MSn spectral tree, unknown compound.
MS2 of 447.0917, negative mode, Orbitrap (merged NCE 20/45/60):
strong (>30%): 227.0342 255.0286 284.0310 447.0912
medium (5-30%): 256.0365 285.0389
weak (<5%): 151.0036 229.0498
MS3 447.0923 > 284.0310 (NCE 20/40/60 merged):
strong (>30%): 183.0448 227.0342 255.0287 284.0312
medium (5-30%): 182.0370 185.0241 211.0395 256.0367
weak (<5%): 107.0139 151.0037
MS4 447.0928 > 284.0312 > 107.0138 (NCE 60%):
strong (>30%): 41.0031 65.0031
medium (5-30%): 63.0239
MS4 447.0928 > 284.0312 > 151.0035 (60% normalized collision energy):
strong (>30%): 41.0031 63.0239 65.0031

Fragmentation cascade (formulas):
C21H19O11- -(C6H11O5)-> C15H8O6- -(C9H5O4)-> C6H3O2-
Adduct	[M-H]-
Formula	C21H20O11
Smiles	O=c1c(OC2OC(CO)C(O)C(O)C2O)c(-c2ccc(O)cc2)oc2cc(O)cc(O)c12
Reported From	Camellia sinensis, Phaseolus vulgaris, Ginkgo biloba, Humulus lupulus and 533 more
